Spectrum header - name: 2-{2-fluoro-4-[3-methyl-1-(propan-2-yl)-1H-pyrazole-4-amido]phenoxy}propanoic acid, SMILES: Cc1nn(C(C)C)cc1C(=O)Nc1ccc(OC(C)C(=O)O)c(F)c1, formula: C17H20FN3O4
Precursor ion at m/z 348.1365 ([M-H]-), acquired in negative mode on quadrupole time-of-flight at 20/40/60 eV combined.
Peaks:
strong, 30-100%: 276.1164 | medium, 5-30%: 125.0281 / 213.0547 / 277.0983 / 300.1369 | weak, 0-5%: 152.0149 / 234.0688 / 328.1317
